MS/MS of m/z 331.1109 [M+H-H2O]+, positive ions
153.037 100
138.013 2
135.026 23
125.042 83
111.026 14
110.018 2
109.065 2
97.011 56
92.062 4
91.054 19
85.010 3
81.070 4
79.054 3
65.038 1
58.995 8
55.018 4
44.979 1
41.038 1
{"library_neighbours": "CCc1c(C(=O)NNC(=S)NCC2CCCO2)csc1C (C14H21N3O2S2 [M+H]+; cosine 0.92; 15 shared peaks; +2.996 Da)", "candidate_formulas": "C17H20N2O4S (-0.5 ppm), C9H24N4O6S2 (+1.3 ppm), C9H22ClFN6O3S (-1.4 ppm); 47 CHNOPSFCl formulas within 5 ppm", "formula": "C17H20N2O4S", "smiles": "C1=CC2CC1C(C(=O)NNC(=O)c1csc(C)c1CC)C2C(=O)O", "instrument": "Orbitrap ID-X", "collision_energy": "NCE 60"}
